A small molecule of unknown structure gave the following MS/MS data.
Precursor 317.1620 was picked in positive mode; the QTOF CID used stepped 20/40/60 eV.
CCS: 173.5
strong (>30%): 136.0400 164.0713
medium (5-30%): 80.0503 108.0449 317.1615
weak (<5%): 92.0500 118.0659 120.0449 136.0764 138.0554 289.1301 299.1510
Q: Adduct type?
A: [M+H]+
Q: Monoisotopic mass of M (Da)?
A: 316.1535
Q: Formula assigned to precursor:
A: C16H21N4O3+
Q: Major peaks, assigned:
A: 164.0713 C9H10NO2+, 136.0400 C7H6NO2+, 120.0449 C7H6NO+, 108.0449 C6H6NO+, 92.0500 C6H6N+, 80.0503 C5H6N+
Q: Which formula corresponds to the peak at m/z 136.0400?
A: C7H6NO2+
Q: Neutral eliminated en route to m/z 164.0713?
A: C7H11N3O
Q: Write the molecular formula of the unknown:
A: C16H20N4O3
Q: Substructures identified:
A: amide; alcohol; pyridine; pyrazole
Q: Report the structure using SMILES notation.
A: CCOc1nc(C)ccc1C(=O)NC1CC(O)C1n1cccn1
